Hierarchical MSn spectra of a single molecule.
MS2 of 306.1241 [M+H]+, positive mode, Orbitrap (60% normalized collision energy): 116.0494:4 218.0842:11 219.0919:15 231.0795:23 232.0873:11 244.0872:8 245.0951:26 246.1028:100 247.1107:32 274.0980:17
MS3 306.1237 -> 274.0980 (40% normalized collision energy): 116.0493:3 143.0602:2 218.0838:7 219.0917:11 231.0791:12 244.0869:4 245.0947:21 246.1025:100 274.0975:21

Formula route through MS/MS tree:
C18H16N3O2+ -(CH4O)-> C17H12N3O+
MolecularFormula: C18H15N3O2
Compound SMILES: COC(=O)c1c(-c2ccccc2)nc2n(C)c3ccccc3n12
Compound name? methyl 9-methyl-2-phenyl-9H-imidazo[1,2-a]benzimidazole-3-carboxylate
